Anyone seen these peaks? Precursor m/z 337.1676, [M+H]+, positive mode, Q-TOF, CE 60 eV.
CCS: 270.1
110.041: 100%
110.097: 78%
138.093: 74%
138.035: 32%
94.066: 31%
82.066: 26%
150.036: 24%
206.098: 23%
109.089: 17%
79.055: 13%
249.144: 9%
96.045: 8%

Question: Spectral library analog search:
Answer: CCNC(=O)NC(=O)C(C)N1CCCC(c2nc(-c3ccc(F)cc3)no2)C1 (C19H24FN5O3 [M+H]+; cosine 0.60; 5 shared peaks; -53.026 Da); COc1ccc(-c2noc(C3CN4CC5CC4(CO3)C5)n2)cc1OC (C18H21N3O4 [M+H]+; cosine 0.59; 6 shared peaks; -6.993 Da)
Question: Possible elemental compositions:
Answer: C16H21FN4O3 (+1.7 ppm), C13H22F2N4O4 (-1.7 ppm), C9H18F2N10O2 (+6.2 ppm), C11H24N6O4S (+7.0 ppm); 43 CHNOPSFCl formulas within 10 ppm
Question: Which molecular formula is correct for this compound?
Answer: C16H21FN4O3
Question: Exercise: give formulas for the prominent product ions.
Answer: 206.098 C12H13FNO+; 150.036 C8H5FNO+; 138.035 C7H5FNO+; 110.097 C7H12N+; 110.041 C6H5FN+; 82.066 C5H8N+
Question: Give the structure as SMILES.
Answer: CC(C(=O)NC(N)=O)N1CCC(C(=O)Nc2ccc(F)cc2)CC1
